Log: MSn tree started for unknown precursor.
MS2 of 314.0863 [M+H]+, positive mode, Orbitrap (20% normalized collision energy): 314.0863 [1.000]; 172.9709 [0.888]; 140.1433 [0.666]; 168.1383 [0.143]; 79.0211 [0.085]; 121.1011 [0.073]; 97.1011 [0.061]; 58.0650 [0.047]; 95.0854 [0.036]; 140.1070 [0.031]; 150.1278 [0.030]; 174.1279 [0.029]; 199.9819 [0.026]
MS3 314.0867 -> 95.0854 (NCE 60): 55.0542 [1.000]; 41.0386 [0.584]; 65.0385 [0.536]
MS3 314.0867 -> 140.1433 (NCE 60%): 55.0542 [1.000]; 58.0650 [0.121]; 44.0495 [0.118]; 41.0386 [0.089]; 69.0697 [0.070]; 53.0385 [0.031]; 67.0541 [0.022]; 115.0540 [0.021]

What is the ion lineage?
C13H21BrN3O+ -(C6H10BrN3O)-> C7H11+
C13H21BrN3O+ -(C4H3BrN2O)-> C9H18N+
Question: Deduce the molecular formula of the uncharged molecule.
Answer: C13H20BrN3O
Question: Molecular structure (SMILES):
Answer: CC(C(=O)NCCC1CCCC1)n1cc(Br)cn1
